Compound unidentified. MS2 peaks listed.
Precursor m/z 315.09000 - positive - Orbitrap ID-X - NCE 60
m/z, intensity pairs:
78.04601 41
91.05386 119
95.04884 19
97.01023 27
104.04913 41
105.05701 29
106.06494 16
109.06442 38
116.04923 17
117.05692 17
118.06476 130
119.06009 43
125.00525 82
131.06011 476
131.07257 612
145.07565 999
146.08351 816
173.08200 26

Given [M+H]+, one obtains M = 315.09000 - 1.0073 = 314.0827 Da.
The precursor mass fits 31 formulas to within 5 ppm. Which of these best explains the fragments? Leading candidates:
C12H12F2N4O4 +0.2 ppm, 97%
C15H14N4O2S -3.3 ppm, 100%
C15H11FN4O3 +3.8 ppm, 97%
C7H16ClFN8OS -4.2 ppm, 97%
Top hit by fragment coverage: C15H14N4O2S [-3.3 ppm, RDBE 11]
Proposed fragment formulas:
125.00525 C6H5OS+, loss of C9H10N4O
91.05386 C7H7+, loss of C8H8N4O2S
78.04601 C6H6+, loss of C9H9N4O2S
Give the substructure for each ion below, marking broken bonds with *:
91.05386 *c1ccc(C)cc1
78.04601 *c1ccccc1
Spectrum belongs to 1-(4-methylphenyl)-5-[(phenylsulfonyl)methyl]-1H-tetrazole (C15H14N4O2S); structure given as c1(C)ccc(-n2nnnc2CS(=O)(=O)c2ccccc2)cc1.
